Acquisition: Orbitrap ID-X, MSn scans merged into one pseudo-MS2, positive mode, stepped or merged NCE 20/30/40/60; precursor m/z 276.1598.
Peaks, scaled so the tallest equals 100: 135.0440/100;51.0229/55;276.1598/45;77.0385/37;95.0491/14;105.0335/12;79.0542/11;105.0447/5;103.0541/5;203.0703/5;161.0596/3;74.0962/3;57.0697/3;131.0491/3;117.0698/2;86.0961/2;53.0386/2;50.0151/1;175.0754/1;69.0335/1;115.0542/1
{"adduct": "[M+H]+", "formula": "C16H21NO3", "name": "4,5-Dihydropiperlonguminine", "smiles": "c12ccc(CCC=CC(=O)NCC(C)C)cc1OCO2", "main_family": "Piperaceae"}
